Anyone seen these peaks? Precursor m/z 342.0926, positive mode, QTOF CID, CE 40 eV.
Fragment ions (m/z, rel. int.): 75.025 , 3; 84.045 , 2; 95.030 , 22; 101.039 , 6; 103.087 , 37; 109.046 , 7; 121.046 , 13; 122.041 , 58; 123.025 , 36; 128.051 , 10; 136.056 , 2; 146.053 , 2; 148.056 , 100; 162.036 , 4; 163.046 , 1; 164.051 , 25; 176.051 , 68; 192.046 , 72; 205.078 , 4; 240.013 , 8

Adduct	[M+H]+
Formula	C14H16FN3O4S
Groups	amide, sulfonamide, benzene ring, aryl fluoride
Smiles	CN(C)C(=O)CNS(=O)(=O)Cc1cc(-c2ccc(F)cc2)no1
